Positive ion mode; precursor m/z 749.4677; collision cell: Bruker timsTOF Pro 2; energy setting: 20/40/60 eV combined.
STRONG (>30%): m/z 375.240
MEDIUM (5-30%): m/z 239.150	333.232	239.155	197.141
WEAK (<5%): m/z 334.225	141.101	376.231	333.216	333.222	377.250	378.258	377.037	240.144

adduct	[2M+H]+
formula	C20H30N4O3
smiles	CCc1nc(CN(C(C)=O)C2CCN(C(=O)CC3CC4CCC3C4)C2)no1
